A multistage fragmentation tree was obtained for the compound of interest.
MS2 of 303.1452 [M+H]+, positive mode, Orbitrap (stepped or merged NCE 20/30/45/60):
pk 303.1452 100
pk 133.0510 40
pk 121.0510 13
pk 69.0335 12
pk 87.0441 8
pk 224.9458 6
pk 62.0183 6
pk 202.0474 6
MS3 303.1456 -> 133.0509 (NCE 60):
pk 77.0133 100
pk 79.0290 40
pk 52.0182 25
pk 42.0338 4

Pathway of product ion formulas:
C15H19N4O3+ -(C9H14O3)-> C6H5N4+
{"formula": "C15H18N4O3", "smiles": "N#Cc1cncnc1N1CCC(C2CCC(C(=O)O)O2)CC1"}
